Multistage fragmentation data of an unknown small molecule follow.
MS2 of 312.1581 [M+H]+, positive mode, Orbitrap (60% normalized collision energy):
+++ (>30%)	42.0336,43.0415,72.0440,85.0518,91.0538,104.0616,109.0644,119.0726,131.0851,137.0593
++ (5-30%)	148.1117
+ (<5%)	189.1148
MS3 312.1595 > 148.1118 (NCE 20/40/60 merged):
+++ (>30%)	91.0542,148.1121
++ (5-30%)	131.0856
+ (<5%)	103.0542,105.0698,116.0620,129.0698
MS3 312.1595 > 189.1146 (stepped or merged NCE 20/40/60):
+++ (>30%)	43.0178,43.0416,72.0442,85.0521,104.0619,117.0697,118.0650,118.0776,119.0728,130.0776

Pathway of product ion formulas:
C19H22NO3+ -(C9H8O3)-> C10H14N+
C19H22NO3+ -(C7H7O2)-> C12H15NO+
1. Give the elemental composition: C19H21NO3
2. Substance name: 2-(4-methoxyphenoxy)-1-(3-phenylpyrrolidin-1-yl)ethanone
3. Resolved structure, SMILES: COc1ccc(OCC(=O)N2CCC(c3ccccc3)C2)cc1
